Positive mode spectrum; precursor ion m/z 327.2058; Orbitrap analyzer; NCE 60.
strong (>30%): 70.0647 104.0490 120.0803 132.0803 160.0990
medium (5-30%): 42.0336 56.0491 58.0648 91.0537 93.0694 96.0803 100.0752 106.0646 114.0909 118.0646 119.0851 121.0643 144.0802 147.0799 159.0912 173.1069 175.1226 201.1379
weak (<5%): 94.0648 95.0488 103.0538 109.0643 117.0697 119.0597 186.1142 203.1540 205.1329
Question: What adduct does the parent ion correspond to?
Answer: [M+H]+
Question: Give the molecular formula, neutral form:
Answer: C20H26N2O2
Question: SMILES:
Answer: Cc1ccc(OCC(O)CN2CCN(c3ccccc3)CC2)cc1
